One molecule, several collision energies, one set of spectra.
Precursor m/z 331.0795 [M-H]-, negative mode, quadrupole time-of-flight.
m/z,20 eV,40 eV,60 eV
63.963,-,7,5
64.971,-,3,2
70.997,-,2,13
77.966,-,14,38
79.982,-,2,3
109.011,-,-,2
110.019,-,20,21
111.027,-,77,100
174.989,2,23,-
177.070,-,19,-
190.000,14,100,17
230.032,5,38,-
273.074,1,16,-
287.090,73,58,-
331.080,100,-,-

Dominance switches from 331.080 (C13H19N2O4S2-) to 111.027 (C6H7S-) across the collision energy range.
Question: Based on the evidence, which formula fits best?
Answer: C13H20N2O4S2
Question: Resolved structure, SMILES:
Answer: Cc1cc(C)c(S(=O)(=O)NC2CCN(CC(=O)O)CC2)s1
Question: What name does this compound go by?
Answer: 2-[4-(3,5-dimethylthiophene-2-sulfonamido)piperidin-1-yl]acetic acid
